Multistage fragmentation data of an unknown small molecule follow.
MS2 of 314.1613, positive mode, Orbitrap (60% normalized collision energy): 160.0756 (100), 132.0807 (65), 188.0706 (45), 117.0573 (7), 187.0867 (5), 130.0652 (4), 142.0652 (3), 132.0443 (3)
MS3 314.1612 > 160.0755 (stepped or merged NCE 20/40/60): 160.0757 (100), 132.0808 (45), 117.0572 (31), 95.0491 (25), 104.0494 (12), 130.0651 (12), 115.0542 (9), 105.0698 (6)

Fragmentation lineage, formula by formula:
C16H20N5O2+ -(C6H10N4O)-> C10H10NO+
Precursor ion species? [M+H]+. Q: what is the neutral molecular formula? C16H19N5O2. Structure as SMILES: CC(NC(=O)c1ccccc1N1CCCC1=O)c1nncn1C.
